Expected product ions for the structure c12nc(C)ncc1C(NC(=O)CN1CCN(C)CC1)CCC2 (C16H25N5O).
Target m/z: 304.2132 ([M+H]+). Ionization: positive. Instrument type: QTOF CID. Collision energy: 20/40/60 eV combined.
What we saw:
304.2134 | 100
158.1295 | 23
156.1140 | 3
149.1084 | 4
147.0926 | 56
145.0767 | 3
132.0692 | 4
120.0814 | 5
113.1081 | 27
106.0658 | 8
98.0841 | 4
79.0550 | 11
77.0393 | 6
70.0658 | 3
Ion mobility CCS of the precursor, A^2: 178.5
